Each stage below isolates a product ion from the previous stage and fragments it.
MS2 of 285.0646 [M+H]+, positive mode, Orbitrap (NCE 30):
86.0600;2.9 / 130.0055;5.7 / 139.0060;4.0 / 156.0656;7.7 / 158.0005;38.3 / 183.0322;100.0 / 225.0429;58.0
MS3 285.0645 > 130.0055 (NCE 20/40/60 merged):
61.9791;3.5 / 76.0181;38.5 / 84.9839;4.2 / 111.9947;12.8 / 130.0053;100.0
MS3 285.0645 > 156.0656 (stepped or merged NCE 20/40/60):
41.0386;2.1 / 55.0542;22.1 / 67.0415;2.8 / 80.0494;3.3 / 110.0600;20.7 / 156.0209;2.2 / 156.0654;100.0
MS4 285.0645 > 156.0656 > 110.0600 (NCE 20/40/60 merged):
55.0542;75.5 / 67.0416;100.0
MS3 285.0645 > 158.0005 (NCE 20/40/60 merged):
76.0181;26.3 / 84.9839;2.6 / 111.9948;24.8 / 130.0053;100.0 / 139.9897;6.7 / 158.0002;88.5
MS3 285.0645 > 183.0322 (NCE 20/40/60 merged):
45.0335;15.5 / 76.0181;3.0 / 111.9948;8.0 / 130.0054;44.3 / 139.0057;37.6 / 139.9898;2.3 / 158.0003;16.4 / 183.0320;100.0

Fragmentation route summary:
C12H14ClN2O4+ -(C5H4ClNO)-> C7H10NO3+ -(CH2O2)-> C6H8NO+
C12H14ClN2O4+ -(C4H6O3)-> C8H8ClN2O+
Q: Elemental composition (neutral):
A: C12H13ClN2O4
Q: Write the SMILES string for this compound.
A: O=C(O)CC1COCCN1C(=O)c1ccc(Cl)cn1
